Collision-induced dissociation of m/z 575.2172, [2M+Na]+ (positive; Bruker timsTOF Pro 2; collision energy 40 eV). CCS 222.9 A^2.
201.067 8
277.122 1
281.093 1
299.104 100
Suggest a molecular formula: C11H20N2O4S.
